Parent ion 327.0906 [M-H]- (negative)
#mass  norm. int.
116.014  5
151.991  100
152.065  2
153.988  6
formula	C18H17ClN2O2
fragments	151.991 C7H3ClNO-; 116.014 C7H2NO-
rdbe	11
smiles	Cc1cc(C)c(NC(=O)COc2ccc(C#N)cc2Cl)c(C)c1
instrument	Bruker timsTOF Pro 2
collision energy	stepped 20/40/60 eV
ccs	180.6
